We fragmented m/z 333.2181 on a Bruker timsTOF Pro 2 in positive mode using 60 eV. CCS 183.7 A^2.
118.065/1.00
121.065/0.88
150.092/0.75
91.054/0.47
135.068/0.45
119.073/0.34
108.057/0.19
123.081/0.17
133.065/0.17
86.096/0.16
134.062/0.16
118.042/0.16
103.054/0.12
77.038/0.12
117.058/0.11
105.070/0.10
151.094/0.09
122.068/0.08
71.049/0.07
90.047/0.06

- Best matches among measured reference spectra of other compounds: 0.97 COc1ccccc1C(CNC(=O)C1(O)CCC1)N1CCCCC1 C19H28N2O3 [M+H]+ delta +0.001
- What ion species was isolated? [M+H]+
- Formula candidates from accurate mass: C19H28N2O3 (+2.5 ppm), C17H30F2N2S (+3.2 ppm), C9H26F2N8O3 (+3.7 ppm), C19H28F4 (-5.7 ppm), C16H32N2O3S (-7.6 ppm); 19 CHNOPSFCl formulas within 10 ppm
- Formula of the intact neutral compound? C19H28N2O3
- MS2 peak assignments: 150.092 C9H12NO+; 135.068 C8H9NO+; 123.081 C8H11O+; 121.065 C8H9O+; 119.073 C8H9N+; 118.065 C8H8N+; 108.057 C7H8O+; 91.054 C7H7+
- Determine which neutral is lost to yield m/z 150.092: C10H17NO2
- Identify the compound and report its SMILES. COc1ccc(C(CNC(=O)C2(O)CCC2)N2CCCCC2)cc1
- Identified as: 1-hydroxy-N-[2-(4-methoxyphenyl)-2-(piperidin-1-yl)ethyl]cyclobutane-1-carboxamide
